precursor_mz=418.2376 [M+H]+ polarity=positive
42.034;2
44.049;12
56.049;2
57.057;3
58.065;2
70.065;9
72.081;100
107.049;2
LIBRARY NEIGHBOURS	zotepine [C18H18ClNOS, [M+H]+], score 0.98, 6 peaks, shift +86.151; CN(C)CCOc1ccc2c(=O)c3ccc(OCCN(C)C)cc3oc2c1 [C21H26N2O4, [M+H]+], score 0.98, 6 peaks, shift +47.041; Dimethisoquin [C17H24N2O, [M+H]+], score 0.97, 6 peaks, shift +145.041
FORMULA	C27H31NO3
PRECURSOR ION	C27H32NO3+
SMILES	CN(C)CCOc1ccc(C(=C(CCCO)c2ccccc2)c2ccc(O)cc2)cc1
INSTRUMENT	Orbitrap ID-X
COLLISION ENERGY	NCE 60%
